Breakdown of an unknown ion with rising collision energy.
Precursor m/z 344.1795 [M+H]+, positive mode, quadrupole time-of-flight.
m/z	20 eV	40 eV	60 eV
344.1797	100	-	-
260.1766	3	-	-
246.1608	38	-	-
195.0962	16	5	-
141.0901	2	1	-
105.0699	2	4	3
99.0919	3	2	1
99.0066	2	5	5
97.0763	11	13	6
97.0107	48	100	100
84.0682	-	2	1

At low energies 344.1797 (C19H26N3OS+) dominates the spectrum; 97.0107 (C5H5S+) does so at high energies.
Deduce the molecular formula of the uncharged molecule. C19H25N3OS. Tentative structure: Cc1ccc(CNC(=O)CN2CCN(Cc3cccs3)CC2)cc1.
